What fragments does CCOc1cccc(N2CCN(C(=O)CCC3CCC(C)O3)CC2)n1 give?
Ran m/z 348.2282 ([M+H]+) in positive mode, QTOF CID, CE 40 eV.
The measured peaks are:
**High (over 30%)** 81.071 [C6H9+]; 95.086 [C7H11+]; 137.072 [C7H9N2O+]; 165.103 [C9H13N2O+]; 208.145 [C11H18N3O+]
**Mid (5 to 30%)** 123.081 [C8H11O+]; 163.087 [C9H11N2O+]; 180.114 [C9H14N3O+]
CCS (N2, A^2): 189.5
